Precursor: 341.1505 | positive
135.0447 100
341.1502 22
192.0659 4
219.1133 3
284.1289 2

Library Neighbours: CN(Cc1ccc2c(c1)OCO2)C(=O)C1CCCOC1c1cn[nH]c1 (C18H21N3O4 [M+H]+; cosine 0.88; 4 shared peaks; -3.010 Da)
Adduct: [M+H]+
Candidate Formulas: C19H20N2O4 (+2.7 ppm), C17H17FN6O (-4.6 ppm), C14H26F2N2OS2 (-6.6 ppm); 63 CHNOPSFCl formulas within 10 ppm
Formula: C19H20N2O4
Fragments: 192.0659 C10H10NO3+; 135.0447 C8H7O2+
Smiles: CN(Cc1ccc2c(c1)OCO2)C(=O)NCC1Cc2ccccc2O1
Instrument: Bruker timsTOF Pro 2
Collision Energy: 20 eV
Ccs: 176.9
